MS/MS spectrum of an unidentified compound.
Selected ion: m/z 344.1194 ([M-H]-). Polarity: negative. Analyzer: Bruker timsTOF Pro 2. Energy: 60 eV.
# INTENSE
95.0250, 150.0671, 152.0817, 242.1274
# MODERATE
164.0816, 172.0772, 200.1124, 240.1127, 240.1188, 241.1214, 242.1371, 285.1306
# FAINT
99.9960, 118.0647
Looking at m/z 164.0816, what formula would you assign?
C8H10N3O-
The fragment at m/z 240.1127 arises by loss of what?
C2H4N2OS
Formula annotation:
C16H19N5O2S
Functional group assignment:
amide; tertiary amine; benzene ring; piperidine
Output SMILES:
NC(=O)C(c1ccccc1)N1CCCC(C(=O)Nc2nncs2)C1
